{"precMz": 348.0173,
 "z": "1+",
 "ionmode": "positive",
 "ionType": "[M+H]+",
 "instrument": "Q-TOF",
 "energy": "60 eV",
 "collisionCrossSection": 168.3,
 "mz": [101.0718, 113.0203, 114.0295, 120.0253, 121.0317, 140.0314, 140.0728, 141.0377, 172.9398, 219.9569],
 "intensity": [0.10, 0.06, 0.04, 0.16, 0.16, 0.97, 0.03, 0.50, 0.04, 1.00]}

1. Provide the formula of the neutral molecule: C12H12BrF2N3O2
2. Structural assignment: O=C1CN(C(=O)CNc2c(F)cc(F)cc2Br)CCN1
